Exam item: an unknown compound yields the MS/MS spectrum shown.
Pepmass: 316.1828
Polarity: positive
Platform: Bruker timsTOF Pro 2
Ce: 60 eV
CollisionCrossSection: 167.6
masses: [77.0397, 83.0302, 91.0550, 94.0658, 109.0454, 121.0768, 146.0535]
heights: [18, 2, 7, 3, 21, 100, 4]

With [M+H]+ as the ion type, we get M = 316.1828 - 1.0073 = 315.1755.
Of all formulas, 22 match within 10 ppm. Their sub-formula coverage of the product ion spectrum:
C15H23F2N3O2 -1.0 ppm, 100%
C18H22FN3O +2.6 ppm, 100%
C8H20F3N9O +3.9 ppm, 100%
C11H19F2N9 +7.5 ppm, 100%
C18H22FN3O and C11H19F2N9 tie on the fragments. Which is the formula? C18H22FN3O (+2.6 ppm, RDBE 9).
Identify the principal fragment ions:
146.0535 C10H7F+, loss of C8H16N3O
109.0454 C7H6F+, loss of C11H17N3O; fluorobenzyl
Bond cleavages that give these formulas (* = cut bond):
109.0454 *Cc1cccc(F)c1
Our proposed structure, CC(CC(=O)NCc1cc2n(n1)CCC2)Cc1cccc(F)c1, matches the formula C18H22FN3O.
